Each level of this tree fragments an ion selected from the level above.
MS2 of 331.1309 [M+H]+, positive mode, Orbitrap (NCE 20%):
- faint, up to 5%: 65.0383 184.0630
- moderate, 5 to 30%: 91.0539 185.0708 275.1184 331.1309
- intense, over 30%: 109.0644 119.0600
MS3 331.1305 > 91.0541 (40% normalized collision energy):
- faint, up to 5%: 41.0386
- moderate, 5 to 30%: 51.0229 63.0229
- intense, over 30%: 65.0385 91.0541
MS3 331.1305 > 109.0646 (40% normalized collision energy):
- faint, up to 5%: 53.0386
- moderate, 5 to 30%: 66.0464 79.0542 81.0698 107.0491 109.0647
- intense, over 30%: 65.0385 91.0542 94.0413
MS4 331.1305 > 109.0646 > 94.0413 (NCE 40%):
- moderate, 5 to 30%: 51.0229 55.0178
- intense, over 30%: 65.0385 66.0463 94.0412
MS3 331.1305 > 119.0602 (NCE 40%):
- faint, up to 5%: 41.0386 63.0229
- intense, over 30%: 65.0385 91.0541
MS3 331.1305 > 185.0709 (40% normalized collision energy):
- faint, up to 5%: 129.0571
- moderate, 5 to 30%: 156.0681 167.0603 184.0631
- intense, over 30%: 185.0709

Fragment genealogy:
C18H15N6O+ -(C11H8N6O)-> C7H7+
{"formula": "C18H14N6O", "smiles": "c1(NC(=O)c2nnn(-c3ccc(C)cc3)n2)cccc2ncccc12"}
